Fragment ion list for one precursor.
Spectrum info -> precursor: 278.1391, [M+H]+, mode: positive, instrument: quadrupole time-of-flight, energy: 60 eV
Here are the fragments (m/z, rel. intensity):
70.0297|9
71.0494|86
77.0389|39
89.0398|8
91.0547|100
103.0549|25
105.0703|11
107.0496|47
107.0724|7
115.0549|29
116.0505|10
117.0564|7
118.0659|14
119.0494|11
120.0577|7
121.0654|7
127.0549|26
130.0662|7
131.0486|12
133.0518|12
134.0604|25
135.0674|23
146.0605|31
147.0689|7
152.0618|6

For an [M+H]+ ion, the uncharged species has mass 278.1391 - 1.0073 = 277.1318 Da.
Formula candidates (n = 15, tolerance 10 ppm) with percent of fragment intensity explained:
C15H19NO4 +1.5 ppm, 99%
C8H16FN7O3 +7.1 ppm, 78%
C13H16FN5O -7.5 ppm, 99%
C15H20ClN3 -9.9 ppm, 75%
Fragment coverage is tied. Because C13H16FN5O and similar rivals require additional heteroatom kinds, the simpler C15H19NO4 is chosen (+1.5 ppm; RDBE 7).
Product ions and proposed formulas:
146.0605 C9H8NO+, loss of C6H12O3
134.0604 C8H8NO+, loss of C7H12O3
127.0549 C10H7+, loss of C5H13NO4
115.0549 C9H7+, loss of C6H13NO4
107.0496 C7H7O+, loss of C8H13NO3
103.0549 C8H7+, loss of C7H13NO4
91.0547 C7H7+, loss of C8H13NO4; benzyl/tropylium
77.0389 C6H5+, loss of C9H15NO4; phenyl
71.0494 C4H7O+, loss of C11H13NO3
These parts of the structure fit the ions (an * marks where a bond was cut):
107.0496 *C(*)c1cccc(O)c1
77.0389 *c1cccc(*)c1
71.0494 *C1CCCO1
Name: 3-{4-[(2R)-oxolane-2-carbonyl]morpholin-2-yl}phenol; Formula: C15H19NO4; SMILES: c1ccc(O)cc1C1CN(C(=O)C2CCCO2)CCO1
